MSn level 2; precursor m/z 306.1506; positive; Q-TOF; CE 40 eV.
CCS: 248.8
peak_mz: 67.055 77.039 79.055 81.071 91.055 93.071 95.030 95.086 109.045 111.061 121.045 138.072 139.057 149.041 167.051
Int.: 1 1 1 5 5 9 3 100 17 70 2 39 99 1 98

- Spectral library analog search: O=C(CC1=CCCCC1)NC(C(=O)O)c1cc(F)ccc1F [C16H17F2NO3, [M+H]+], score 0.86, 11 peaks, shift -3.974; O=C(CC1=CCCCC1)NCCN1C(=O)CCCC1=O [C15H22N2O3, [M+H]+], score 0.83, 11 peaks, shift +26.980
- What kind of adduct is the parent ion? [M+H]+
- what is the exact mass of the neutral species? 305.1427
- Top-ranked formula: C17H20FNO3
- Fragment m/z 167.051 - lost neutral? C8H13NO
- RDBE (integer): 8
- Which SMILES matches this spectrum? C1=C(CC(=O)NC(C(=O)O)c2ccc(F)c(C)c2)CCCC1
